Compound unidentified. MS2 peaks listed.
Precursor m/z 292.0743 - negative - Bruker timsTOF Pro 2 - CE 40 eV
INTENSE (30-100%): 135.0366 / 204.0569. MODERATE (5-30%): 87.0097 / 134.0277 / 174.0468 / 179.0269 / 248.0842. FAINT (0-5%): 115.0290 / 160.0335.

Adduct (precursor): [M-H]-
What's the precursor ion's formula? C13H11FN3O4-
Top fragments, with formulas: 248.0842 C12H11FN3O2-; 174.0468 C9H5FN3-; 135.0366 C7H4FN2-; 87.0097 C3H3O3-
Write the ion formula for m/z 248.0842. C12H11FN3O2-
Which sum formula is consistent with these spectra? C13H12FN3O4
Proposed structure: O=C(O)C1CN(C(=O)c2cc(F)cc3[nH]cnc23)CCO1
